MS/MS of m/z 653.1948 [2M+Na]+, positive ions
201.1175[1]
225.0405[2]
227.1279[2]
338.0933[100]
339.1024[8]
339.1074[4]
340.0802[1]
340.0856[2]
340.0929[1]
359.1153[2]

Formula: C16H17N3O2S
Fragments: 338.0933 C16H17N3NaO2S+
Instrument: Bruker timsTOF Pro 2
Collision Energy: 20/40/60 eV combined
Ccs: 244.5
